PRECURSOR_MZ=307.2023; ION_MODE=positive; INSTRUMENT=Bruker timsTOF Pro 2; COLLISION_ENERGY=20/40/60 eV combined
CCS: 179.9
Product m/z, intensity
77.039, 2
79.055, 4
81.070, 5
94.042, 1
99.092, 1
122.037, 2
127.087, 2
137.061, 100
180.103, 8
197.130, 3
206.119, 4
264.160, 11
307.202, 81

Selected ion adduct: [M+H]+. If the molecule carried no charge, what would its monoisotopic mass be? 306.1943. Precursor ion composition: C17H27N2O3+. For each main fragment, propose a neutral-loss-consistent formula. 264.160 C15H22NO3+; 206.119 C12H16NO2+; 197.130 C10H17N2O2+; 180.103 C10H14NO2+; 137.061 C8H9O2+; 81.070 C6H9+; 79.055 C6H7+. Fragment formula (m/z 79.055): C6H7+. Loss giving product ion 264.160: C2H5N. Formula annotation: C17H26N2O3. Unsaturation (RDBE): 6. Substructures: amide, tertiary amine, piperazine, furan. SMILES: CCc1oc(C(=O)N2CCN(CC3CCOC3)CC2)cc1C.
